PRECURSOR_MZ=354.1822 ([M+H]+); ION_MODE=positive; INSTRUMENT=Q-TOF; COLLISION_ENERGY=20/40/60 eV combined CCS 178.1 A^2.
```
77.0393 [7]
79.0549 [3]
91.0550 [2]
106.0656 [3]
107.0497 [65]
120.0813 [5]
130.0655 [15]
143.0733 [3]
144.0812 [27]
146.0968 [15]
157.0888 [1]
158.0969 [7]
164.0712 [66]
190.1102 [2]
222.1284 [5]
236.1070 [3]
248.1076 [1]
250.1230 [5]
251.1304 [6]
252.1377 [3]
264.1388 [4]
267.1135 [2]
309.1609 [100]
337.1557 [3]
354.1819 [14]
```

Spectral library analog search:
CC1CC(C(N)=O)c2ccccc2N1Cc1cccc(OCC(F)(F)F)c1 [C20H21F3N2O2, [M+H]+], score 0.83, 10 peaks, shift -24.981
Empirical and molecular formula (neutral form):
C20H23N3O3
Product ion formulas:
309.1609 C19H21N2O2+; 164.0712 C9H10NO2+; 144.0812 C10H10N+; 130.0655 C9H8N+; 107.0497 C7H7O+
Key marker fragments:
77.0393 = phenyl
Can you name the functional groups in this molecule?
amide; aniline nitrogen; benzene ring
Identify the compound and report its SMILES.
CC1CC(C(N)=O)c2ccccc2N1Cc1cccc(OCC(N)=O)c1
